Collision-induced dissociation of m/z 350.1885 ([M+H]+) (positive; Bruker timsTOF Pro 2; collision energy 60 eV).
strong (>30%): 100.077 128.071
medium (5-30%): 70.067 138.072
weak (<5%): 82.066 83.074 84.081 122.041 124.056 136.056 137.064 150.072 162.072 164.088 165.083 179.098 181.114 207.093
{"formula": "C18H24FN3O3", "precursor_ion": "C18H25FN3O3+", "fragments": "128.071 C6H10NO2+, 100.077 C5H10NO+, 70.067 C4H8N+", "diagnostic_ions": "70.067 = pyrrolinium (proline/pyrrolidine immonium)", "groups": "carboxylic acid; amide; tertiary amine; aniline nitrogen; benzene ring; piperazine; pyrrolidine", "smiles": "O=C(O)C1CCCN1CCC(=O)N1CCN(c2ccc(F)cc2)CC1"}
